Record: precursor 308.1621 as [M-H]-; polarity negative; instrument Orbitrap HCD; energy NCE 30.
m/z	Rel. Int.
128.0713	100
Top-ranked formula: C15H23N3O4
Formula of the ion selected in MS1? C15H22N3O4-
Key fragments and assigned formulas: 128.0713 C6H10NO2-
Which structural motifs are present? carboxylic acid; urea; piperidine
Tentative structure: CC(C)(C)c1coc(CNC(=O)N2CCCC(C(=O)O)C2)n1
